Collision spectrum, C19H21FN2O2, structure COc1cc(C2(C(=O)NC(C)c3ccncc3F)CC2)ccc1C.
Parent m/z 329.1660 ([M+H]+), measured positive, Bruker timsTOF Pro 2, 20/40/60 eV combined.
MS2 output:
79.0426 9
91.0548 8 C7H7+
93.0579 5
94.0657 12
98.0405 12 C5H5FN+
103.0547 7 C8H7+
105.0705 20
115.0548 4 C9H7+
122.0607 54
128.0626 5
129.0703 6 C10H9+
131.0499 12
131.0862 5
145.0662 5
146.0730 22 C10H10O+
148.0636 7 C8H8N2O+
161.0968 32
309.1604 55 C19H21N2O2+
329.1668 100 C19H22FN2O2+
CCS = 187.1
